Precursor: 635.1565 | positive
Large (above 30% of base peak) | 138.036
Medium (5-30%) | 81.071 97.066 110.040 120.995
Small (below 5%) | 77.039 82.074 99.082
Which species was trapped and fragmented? [2M+H]+
What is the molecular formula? C13H16FNO5S
Fragment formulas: 120.995 C3H5O3S+; 110.040 C6H5FN+; 99.082 C6H11O+; 97.066 C6H9O+; 81.071 C6H9+
SMILES: O=C(O)c1ccc(F)c(NS(=O)(=O)CC2CCCCO2)c1
Which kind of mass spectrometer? Bruker timsTOF Pro 2
Energy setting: 60 eV
CCS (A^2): 236.3
